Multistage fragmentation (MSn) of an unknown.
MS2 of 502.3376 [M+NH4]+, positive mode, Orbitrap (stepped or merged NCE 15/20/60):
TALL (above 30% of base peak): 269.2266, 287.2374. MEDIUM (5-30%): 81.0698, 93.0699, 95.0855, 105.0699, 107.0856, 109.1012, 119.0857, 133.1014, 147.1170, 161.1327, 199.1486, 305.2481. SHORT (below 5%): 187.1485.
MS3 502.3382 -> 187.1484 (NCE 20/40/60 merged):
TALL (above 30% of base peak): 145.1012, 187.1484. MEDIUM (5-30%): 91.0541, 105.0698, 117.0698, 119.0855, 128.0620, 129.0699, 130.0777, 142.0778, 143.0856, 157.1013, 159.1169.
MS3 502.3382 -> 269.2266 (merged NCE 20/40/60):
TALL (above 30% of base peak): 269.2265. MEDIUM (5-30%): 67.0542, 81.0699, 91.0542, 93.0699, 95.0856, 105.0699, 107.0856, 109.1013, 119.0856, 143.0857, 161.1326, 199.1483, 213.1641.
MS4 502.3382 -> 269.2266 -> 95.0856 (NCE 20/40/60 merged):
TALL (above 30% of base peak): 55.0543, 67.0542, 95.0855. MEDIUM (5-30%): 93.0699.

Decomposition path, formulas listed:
C26H48NO8+ -(C12H29NO8)-> C14H19+
C26H48NO8+ -(C6H19NO8)-> C20H29+ -(C13H18)-> C7H11+
What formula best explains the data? C26H44O8. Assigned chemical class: Prenol lipids / Terpene glycosides. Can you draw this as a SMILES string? C=C1C(OC2OC(CO)C(O)C(O)C2O)CC2C(C)(C)C(O)CCC2(C)C1CCC(C)=CCO. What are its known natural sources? Acanthospermum hispidum.
